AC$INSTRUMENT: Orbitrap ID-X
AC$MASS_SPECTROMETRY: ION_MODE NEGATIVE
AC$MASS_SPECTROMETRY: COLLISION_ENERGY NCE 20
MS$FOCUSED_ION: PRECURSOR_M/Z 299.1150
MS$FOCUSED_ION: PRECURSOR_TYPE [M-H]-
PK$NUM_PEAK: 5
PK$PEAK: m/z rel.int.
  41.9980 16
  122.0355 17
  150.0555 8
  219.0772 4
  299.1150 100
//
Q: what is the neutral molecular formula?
C15H16N4O3
Product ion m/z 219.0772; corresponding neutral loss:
C4H4N2
Give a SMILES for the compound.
COc1cccc(C(=O)NCCNC(=O)c2cnccn2)c1
